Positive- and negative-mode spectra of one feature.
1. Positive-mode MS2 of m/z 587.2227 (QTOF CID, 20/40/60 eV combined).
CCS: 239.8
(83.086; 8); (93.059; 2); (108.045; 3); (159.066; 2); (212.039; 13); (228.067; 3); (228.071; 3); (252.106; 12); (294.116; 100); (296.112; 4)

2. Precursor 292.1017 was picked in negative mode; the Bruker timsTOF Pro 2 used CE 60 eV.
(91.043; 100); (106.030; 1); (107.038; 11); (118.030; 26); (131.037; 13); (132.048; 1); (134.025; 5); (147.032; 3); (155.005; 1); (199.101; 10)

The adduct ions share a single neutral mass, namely 293.1077 from 587.2227 as [2M+H]+; 293.1090 from 292.1017 as [M-H]-.
1. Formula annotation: C15H19NO3S
2. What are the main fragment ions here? from the [M-H]- precursor, 199.101 C13H13NO-, 131.037 C8H5NO-, 118.030 C7H4NO-, 107.038 C6H5NO-, 91.043 C6H5N-
3. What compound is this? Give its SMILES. CCS(=O)(=O)c1ccc(NC(=O)CC2C=CCC2)cc1
